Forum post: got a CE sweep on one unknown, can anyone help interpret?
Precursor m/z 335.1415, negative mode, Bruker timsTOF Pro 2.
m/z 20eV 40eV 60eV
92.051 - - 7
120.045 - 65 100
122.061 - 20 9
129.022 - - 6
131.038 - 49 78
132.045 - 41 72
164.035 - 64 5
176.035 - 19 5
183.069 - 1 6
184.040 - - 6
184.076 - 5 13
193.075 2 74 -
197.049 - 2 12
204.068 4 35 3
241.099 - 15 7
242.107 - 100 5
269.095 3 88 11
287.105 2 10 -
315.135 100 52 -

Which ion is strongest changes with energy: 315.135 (C17H19N2O4-) at the low end, 120.045 (C7H6NO-) at the high end.
ADDUCT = [M-H]-
FRAGMENTS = 315.135 C17H19N2O4-; 197.049 C12H7NO2-; 184.076 C12H10NO-; 176.035 C9H6NO3-; 132.045 C8H6NO-; 131.038 C8H5NO-; 122.061 C7H8NO-; 120.045 C7H6NO-
FORMULA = C17H21FN2O4
SMILES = CCOC(=O)c1cc(NC(=O)C2CCN(C)C(=O)C2)c(F)cc1C
